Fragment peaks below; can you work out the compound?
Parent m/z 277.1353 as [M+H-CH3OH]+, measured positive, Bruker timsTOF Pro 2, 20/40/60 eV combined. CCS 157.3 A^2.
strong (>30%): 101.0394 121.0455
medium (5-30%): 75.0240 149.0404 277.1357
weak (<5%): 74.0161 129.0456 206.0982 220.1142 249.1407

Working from [M+H-CH3OH]+: M = 277.1353 + 31.0189 = 308.1542 Da.
Candidates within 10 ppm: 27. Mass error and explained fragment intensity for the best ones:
C16H21FN2O3 +2.0 ppm, 100%
C10H22FN6O2P +5.4 ppm, 88%
C9H18F2N8O2 +7.0 ppm, 73%
C11H19F3N6O -9.8 ppm, 55%
C14H20F4N2O +9.9 ppm, 55%
Fragment-based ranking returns C16H21FN2O3; error = +2.0 ppm, RDBE = 7.
Peak-by-peak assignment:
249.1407 C14H18FN2O+, loss of carbon monoxide (CO)
220.1142 C13H15FNO+, loss of C2H3NO
149.0404 C9H6FO+, loss of C6H12N2O
121.0455 C8H6F+, loss of C7H12N2O2
Answer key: 4-[2-(2-fluorophenyl)-2-methoxypropanoyl]-1-methyl-1,4-diazepan-2-one (C16H21FN2O3); SMILES COC(C)(C(=O)N1CCCN(C)C(=O)C1)c1ccccc1F
